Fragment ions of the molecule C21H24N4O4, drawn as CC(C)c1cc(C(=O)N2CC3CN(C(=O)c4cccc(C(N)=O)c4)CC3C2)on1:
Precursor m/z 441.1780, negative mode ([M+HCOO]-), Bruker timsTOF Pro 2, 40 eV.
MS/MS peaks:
395.1736|1.00 C21H23N4O4-, 353.1257|0.22 C18H17N4O4-, 337.1554|0.12 C20H21N2O3-, 336.1482|0.12, 283.1249|0.12, 213.1092|0.10, 175.0509|0.13 C9H7N2O2-, 148.0389|0.13 C8H6NO2-
Ion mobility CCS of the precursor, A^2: 217.9
